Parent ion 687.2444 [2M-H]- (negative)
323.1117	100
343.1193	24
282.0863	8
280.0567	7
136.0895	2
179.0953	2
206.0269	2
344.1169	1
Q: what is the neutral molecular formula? C15H16F4N4O
Interpreted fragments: 343.1193 C15H15F4N4O-
Candidate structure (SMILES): Cc1nnc(C(NC(=O)c2cccc(C(F)(F)F)c2F)C(C)C)[nH]1
Can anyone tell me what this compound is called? 2-fluoro-N-[2-methyl-1-(5-methyl-4H-1,2,4-triazol-3-yl)propyl]-3-(trifluoromethyl)benzamide
Instrument: Bruker timsTOF Pro 2
Collision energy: 40 eV
Collision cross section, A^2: 241.1
